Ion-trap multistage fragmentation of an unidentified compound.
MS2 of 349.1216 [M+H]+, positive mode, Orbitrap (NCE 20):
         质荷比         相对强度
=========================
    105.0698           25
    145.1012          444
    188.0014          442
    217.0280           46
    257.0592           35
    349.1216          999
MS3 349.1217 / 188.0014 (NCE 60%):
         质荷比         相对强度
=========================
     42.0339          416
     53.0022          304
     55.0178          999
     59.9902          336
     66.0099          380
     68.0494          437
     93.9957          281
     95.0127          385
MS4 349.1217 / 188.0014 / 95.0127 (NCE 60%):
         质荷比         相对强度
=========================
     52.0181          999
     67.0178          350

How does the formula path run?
C17H21N2O4S+, minus C11H15N gives C6H6NO4S+, minus CH3NO2S gives C5H3O2+
1. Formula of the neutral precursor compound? C17H20N2O4S
2. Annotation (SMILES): CNS(=O)(=O)c1cc(C(=O)N2CCC(c3ccccc3C)C2)co1
